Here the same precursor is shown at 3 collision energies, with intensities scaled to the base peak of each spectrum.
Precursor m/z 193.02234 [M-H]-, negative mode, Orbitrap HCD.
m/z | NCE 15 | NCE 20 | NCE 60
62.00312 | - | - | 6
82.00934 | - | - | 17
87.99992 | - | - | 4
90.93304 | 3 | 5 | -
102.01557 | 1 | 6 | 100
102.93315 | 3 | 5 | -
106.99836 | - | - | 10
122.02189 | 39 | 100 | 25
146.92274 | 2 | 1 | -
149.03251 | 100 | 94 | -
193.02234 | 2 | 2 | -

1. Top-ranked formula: C6H5F3N2O2
2. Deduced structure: Cn1ncc(C(F)(F)F)c1C(=O)O
